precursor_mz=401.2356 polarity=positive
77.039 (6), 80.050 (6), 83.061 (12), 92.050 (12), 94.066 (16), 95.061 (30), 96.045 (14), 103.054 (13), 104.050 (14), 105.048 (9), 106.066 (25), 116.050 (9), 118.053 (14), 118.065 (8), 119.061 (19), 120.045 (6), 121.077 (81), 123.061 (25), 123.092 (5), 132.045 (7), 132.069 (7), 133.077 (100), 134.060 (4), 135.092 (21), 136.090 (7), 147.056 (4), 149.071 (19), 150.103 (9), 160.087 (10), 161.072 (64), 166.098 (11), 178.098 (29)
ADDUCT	[M+H]+
FORMULA	C22H29FN4O2
FRAGMENTS	178.098 C9H12N3O+, 106.066 C7H8N+, 95.061 C5H7N2+
GROUPS	amide; lactam; benzene ring; pyrazole; aryl fluoride
SMILES	CC(C(=O)NCC1CC(=O)N(C(C)(C)C)C1c1cnn(C)c1)c1ccccc1F
INSTRUMENT	Bruker timsTOF Pro 2
COLLISION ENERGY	60 eV
CCS	195.5
